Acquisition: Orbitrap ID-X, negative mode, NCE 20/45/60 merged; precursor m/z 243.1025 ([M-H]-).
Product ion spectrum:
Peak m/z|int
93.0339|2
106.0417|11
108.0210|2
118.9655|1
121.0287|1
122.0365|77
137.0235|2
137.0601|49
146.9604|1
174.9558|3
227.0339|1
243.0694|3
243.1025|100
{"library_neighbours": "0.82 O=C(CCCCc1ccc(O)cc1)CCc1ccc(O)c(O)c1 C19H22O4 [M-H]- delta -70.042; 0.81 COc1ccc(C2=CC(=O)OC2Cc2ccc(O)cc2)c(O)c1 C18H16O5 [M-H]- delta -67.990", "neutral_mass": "244.1099", "formula": "C15H16O3", "fragments": "137.0601 C8H9O2-; 122.0365 C7H6O2-; 106.0417 C7H6O-", "class": "Phenylpropanoids and polyketides / Stilbenes", "np_class": "Shikimates and Phenylpropanoids; Stilbenoids", "smiles": "c1(CCc2ccccc2O)cc(O)cc(OC)c1", "name": "Batatasin IV", "main_family": "Dioscoreaceae"}
